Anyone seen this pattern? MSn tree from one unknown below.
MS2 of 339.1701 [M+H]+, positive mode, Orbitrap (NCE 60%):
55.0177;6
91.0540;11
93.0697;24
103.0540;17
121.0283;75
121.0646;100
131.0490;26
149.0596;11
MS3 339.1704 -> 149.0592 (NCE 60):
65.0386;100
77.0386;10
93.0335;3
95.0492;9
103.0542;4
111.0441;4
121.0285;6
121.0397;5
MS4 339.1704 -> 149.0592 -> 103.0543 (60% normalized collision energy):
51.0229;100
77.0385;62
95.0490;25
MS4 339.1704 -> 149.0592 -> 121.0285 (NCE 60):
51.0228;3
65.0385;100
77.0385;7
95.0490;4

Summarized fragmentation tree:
C20H23N2O3+ -(C11H14N2O)-> C9H9O2+ -(CH2O2)-> C8H7+
C20H23N2O3+ -(C11H14N2O)-> C9H9O2+ -(C2H4)-> C7H5O2+
From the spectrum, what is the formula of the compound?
C20H22N2O3
Identify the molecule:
2-ethoxy-N-[4-methyl-3-(2-oxopyrrolidin-1-yl)phenyl]benzamide
2D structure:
CCOc1ccccc1C(=O)Nc1ccc(C)c(N2CCCC2=O)c1
